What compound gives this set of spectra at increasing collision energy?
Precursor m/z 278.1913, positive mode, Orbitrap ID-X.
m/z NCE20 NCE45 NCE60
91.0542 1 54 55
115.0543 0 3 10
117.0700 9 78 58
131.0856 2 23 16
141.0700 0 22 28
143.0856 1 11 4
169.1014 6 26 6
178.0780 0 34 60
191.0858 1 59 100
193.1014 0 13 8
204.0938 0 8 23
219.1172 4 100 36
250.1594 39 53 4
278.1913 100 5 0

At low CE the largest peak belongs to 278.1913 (C20H24N+); by high CE, 191.0858 (C15H11+) is largest.
adduct	[M+H]+
formula	C20H23N
smiles	CNCCCC12CCC(c3ccccc31)c1ccccc12
name	maprotiline
